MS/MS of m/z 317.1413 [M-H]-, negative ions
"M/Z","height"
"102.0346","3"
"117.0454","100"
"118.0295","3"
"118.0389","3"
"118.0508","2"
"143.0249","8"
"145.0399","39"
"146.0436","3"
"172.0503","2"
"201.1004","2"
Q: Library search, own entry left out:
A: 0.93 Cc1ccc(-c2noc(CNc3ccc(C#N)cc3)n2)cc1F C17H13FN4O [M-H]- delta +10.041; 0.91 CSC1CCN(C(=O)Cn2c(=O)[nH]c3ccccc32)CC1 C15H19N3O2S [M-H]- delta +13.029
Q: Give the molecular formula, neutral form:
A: C19H18N4O
Q: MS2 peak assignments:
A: 145.0399 C8H5N2O-, 143.0249 C8H3N2O-, 117.0454 C7H5N2-
Q: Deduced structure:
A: CC(C)c1ccc(-c2noc(CNc3ccc(C#N)cc3)n2)cc1
Q: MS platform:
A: Bruker timsTOF Pro 2
Q: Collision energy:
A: 40 eV
Q: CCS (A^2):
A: 190.4
